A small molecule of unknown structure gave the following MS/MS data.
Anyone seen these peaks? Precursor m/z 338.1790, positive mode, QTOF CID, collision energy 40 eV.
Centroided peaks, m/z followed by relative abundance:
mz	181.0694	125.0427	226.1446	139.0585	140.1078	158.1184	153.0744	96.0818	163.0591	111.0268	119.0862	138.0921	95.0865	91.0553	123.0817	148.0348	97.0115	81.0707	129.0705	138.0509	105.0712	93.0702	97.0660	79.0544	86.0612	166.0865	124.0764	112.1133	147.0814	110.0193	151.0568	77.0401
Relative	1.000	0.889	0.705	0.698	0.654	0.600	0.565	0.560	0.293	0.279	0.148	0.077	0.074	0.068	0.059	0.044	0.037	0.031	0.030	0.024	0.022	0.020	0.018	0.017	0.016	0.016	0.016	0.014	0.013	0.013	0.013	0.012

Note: [M+H]+ assumed; M = 338.1790 - 1.0073 = 337.1717 Da.
10 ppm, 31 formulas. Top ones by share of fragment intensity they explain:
C18H27NO3S +1.7 ppm, 100%
C12H28N5O2PS +4.7 ppm, 95%
C11H24FN7O2S +6.2 ppm, 95%
The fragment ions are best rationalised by C18H27NO3S (delta +1.7 ppm, RDBE 6).
Sub-formulas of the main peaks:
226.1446 C12H20NO3+, loss of C6H8S
181.0694 C10H13OS+, loss of C8H15NO2
140.1078 C8H14NO+, loss of C10H14O2S
139.0585 C8H11S+, loss of C10H17NO3
125.0427 C7H9S+, loss of C11H19NO3
Putative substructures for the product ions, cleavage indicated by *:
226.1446 *CCCC(=O)N1CCCC(CCC(=O)O)C1
181.0694 *C(=O)CCCc1cc(C)sc1C
139.0585 *CCc1cc(C)sc1C
125.0427 *Cc1cc(C)sc1C
Verdict: Cc1cc(CCCC(=O)N2CCCC(CCC(=O)O)C2)c(C)s1 (formula C18H27NO3S).
